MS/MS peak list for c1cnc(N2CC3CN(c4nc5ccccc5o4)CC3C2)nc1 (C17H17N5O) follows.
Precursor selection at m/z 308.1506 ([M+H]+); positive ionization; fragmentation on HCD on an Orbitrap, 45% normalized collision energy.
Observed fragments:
- +++ (above 30% of base peak): 44.0493 120.0439 122.0708 146.0708 308.1506
- ++ (5-30%): 108.0552 147.0549 158.0712 160.0864 161.0708 174.1022
